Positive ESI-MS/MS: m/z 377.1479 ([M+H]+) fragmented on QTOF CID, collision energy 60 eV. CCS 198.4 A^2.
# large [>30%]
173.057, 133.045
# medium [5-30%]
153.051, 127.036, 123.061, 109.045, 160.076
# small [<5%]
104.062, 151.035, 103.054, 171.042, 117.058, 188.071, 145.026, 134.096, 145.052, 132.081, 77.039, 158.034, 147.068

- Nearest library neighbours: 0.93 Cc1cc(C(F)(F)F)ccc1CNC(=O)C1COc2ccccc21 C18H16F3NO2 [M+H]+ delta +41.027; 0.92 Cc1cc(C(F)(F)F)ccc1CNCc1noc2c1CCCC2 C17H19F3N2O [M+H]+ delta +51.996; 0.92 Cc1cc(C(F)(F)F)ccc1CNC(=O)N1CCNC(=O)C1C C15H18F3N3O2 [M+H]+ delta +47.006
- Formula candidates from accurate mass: C20H19F3N2O2 (+2.0 ppm), C25H22ClF (+3.2 ppm), C15H25F4O4P (-5.4 ppm), C17H23F3N2O2S (-6.9 ppm), C18H21FN4O2S (+9.8 ppm); 114 CHNOPSFCl formulas within 10 ppm
- Give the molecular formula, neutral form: C20H19F3N2O2
- Can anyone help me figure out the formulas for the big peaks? 173.057 C9H8F3+, 153.051 C9H7F2+, 133.045 C9H6F+
- Proposed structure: Cc1cc(C(F)(F)F)ccc1CNC(=O)c1ccc2c(c1)NC(=O)C2(C)C
